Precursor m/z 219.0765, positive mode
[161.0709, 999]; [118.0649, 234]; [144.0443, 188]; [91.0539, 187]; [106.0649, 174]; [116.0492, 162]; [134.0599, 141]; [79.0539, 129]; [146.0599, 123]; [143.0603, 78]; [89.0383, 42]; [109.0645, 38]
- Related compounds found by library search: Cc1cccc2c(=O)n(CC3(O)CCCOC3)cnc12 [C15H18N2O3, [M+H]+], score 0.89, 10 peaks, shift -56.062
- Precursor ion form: [M+H]+
- Proposed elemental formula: C11H10N2O3
- Which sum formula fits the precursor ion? C11H11N2O3+
- Fragment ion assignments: 161.0709 C9H9N2O+; 144.0443 C9H6NO+; 143.0603 C9H7N2+
- Seeing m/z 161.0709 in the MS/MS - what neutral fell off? C2H2O2
- Ring/double-bond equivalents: 8
- SMILES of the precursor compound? Cc1cccc2c(=O)n(CC(=O)O)cnc12
- Which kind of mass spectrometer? Orbitrap ID-X
- Collision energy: 60% (normalized)
